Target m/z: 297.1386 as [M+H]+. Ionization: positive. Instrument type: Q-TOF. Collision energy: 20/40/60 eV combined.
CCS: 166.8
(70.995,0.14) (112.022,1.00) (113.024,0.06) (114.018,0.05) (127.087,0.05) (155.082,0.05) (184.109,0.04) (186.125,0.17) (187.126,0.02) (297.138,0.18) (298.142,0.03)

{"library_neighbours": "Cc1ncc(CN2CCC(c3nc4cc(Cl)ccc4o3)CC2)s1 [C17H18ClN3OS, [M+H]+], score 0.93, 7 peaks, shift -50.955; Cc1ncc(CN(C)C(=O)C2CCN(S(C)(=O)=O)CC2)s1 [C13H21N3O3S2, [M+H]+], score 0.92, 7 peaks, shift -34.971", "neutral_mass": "296.1307", "formula": "C13H20N4O2S", "fragments": "186.125 C8H16N3O2+; 127.087 C6H11N2O+; 112.022 C5H6NS+", "smiles": "Cc1ncc(CN(C)CCN2C(=O)NC(C)(C)C2=O)s1"}
